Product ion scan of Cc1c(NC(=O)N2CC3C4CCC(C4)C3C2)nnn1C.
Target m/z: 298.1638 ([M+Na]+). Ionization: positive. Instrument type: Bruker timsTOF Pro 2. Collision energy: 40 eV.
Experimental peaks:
medium (5-30%) at m/z 118.0275 [C5H5NNaO+], 243.1502, 298.1637 [C14H21N5NaO+].
tall (30-100%) at m/z 161.0439 [C5H6N4NaO+].
CCS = 177.6
